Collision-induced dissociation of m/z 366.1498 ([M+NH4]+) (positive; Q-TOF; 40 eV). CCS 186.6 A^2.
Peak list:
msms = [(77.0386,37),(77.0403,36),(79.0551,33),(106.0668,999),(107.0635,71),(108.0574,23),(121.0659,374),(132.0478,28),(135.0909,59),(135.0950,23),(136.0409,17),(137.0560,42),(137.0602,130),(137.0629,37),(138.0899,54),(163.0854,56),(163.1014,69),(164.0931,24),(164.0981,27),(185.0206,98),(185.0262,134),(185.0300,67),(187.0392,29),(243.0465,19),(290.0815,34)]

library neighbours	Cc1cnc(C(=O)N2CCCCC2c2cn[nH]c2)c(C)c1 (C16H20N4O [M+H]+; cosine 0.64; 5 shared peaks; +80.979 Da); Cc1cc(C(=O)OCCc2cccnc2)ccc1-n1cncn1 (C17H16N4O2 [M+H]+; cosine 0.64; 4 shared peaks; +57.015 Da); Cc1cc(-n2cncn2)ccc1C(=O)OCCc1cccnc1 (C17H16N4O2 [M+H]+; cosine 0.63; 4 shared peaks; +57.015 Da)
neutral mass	348.1144
formula	C17H20N2O4S
diagnostic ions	77.0386 = phenyl
name	2-[4-(4-methoxy-2-methylbenzenesulfonamido)phenyl]-N-methylacetamide
smiles	CNC(=O)Cc1ccc(NS(=O)(=O)c2ccc(OC)cc2C)cc1
